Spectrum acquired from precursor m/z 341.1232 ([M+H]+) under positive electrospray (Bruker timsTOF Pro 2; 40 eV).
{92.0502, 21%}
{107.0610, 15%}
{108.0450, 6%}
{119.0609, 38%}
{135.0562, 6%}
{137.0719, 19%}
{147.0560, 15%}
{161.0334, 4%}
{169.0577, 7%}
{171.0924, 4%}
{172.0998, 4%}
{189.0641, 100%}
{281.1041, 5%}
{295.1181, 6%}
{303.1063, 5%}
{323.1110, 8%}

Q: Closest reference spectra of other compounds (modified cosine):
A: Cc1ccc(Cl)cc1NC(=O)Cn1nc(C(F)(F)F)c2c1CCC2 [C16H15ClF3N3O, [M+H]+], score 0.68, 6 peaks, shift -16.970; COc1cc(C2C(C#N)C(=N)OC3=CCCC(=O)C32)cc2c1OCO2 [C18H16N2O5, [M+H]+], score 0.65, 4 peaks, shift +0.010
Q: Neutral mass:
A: 340.1147
Q: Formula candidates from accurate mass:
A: C15H15F3N4O2 (+3.6 ppm), C13H12N10O2 (+4.3 ppm), C13H23F2N2O2PS (-7.8 ppm); 73 CHNOPSFCl formulas within 10 ppm
Q: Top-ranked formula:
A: C15H15F3N4O2
Q: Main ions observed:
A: 323.1110 C15H14F3N4O+; 189.0641 C8H8F3N2+; 119.0609 C7H7N2+
Q: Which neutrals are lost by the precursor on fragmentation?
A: H2O (water) to 323.1110
Q: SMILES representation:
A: O=C(Cn1nc(C(F)(F)F)c2c1CCC2)Nc1cnccc1CO
Q: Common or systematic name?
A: N-[4-(hydroxymethyl)pyridin-3-yl]-2-[3-(trifluoromethyl)-1H,4H,5H,6H-cyclopenta[c]pyrazol-1-yl]acetamide
